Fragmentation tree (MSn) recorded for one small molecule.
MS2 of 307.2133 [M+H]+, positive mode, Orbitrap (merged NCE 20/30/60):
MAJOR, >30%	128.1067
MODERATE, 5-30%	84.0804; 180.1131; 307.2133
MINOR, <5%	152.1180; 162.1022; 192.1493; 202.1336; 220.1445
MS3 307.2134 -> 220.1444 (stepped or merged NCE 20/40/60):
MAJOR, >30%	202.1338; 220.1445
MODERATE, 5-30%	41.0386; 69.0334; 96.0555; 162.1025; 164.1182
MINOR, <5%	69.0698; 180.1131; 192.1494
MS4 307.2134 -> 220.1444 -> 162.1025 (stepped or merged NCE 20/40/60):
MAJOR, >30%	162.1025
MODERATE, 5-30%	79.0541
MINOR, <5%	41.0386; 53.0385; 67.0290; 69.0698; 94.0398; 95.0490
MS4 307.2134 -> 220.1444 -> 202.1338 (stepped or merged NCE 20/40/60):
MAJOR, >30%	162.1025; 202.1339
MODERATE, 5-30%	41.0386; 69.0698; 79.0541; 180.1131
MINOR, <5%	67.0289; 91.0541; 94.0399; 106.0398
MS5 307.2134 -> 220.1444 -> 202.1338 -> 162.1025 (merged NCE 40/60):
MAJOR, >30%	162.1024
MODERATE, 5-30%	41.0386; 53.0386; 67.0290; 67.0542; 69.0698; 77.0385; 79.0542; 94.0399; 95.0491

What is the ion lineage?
C16H27N4O2+ -(C4H9NO)-> C12H18N3O+ -(C3H6O)-> C9H12N3+
C16H27N4O2+ -(C4H9NO)-> C12H18N3O+ -(H2O)-> C12H16N3+ -(C3H4)-> C9H12N3+
Which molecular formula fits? C16H26N4O2
Give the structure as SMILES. CC(C)(C(=O)Nc1cc(C2CCCC2)[nH]n1)N1CCOCC1
